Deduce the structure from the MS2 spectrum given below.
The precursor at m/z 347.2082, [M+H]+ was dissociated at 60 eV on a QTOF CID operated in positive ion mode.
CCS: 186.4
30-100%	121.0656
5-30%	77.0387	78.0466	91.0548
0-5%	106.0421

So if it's [M+H]+, the molecule itself is 347.2082 - 1.0073 = 346.2009 Da.
formula_candidates=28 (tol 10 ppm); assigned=C18H26N4O3; error=+1.3 ppm; rdbe=8
Assign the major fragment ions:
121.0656 C8H9O+, loss of C10H18N4O2; methoxybenzyl
91.0548 C7H7+, loss of C11H20N4O3; benzyl/tropylium
78.0466 C6H6+, loss of C12H21N4O3
77.0387 C6H5+, loss of C12H22N4O3; phenyl
So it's CC(C)c1noc(CCCNC(=O)N(C)Cc2ccc(OC)cc2)n1, which fits C18H26N4O3.
